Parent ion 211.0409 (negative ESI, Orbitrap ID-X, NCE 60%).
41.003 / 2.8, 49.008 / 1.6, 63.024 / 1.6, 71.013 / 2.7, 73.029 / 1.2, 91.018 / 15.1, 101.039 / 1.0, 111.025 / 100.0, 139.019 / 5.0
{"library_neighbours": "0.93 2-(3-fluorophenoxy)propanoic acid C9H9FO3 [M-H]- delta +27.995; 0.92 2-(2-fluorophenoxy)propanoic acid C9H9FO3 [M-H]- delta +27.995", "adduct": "[M-H]-", "neutral_mass": "212.0485", "candidate_formulas": "C8H11F3OS (-0.4 ppm), C7H14Cl2N2O (-0.7 ppm), C6H8N6OS (+0.7 ppm), C10H9FO4 (-1.5 ppm), C11H10F2S (+4.9 ppm); 8 CHNOPSFCl formulas within 5 ppm", "formula": "C10H9FO4", "rdbe": "6", "groups": "carboxylic acid; alcohol; benzene ring; aryl fluoride", "smiles": "C1(C(=O)O)CC(O)c2cc(F)ccc2O1"}
